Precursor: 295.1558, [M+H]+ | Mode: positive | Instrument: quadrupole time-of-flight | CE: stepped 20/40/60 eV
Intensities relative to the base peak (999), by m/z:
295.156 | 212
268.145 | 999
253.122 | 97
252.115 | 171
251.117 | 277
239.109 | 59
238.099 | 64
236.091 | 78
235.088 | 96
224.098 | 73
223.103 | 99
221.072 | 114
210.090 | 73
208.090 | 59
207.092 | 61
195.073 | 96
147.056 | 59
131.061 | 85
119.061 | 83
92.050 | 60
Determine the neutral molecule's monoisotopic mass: 294.1481. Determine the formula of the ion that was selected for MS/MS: C17H19N4O+. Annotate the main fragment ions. 268.145 C16H18N3O+; 253.122 C15H15N3O+; 252.115 C15H14N3O+; 251.117 C16H15N2O+; 221.072 C14H9N2O+. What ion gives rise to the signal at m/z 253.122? C15H15N3O+. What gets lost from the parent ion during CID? CHN (hydrogen cyanide) to 268.145. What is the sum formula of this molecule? C17H18N4O. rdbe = 11. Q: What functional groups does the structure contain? amide, aniline nitrogen, benzene ring, pyrimidine. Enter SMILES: CN1CCN(C(=O)c2cncnc2C2CC2)c2ccccc21.
